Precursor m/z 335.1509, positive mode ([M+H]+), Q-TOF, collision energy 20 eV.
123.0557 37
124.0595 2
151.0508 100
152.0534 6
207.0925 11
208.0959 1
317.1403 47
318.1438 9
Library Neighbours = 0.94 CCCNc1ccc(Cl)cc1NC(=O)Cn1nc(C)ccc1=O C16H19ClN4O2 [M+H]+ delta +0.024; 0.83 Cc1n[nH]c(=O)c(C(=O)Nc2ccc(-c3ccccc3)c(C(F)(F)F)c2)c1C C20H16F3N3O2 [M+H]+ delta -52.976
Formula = C19H18N4O2
Fragments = 317.1403 C19H17N4O+; 151.0508 C7H7N2O2+; 123.0557 C6H7N2O+
Rdbe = 13
Name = 2-(3-methyl-6-oxo-1,6-dihydropyridazin-1-yl)-N-[2-(phenylamino)phenyl]acetamide
Smiles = Cc1ccc(=O)n(CC(=O)Nc2ccccc2Nc2ccccc2)n1
